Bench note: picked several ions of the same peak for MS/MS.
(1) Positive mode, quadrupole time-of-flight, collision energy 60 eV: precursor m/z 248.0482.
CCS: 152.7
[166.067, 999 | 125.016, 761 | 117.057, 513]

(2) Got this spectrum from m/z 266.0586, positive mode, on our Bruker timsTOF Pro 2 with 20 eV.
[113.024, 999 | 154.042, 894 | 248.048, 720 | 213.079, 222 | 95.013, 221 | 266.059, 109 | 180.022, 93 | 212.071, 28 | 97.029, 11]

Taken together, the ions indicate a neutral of 265.0515 from 248.0482 as [M+H-H2O]+; 265.0513 from 266.0586 as [M+H]+.
1. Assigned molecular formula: C13H12ClNO3
2. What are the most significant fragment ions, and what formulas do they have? from the [M+H-H2O]+ precursor, 166.067 C12H8N+; 125.016 C7H6Cl+; 117.057 C8H7N+
3. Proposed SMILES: O=C(O)C1(C(=O)N2CCc3c(Cl)cccc32)CC1
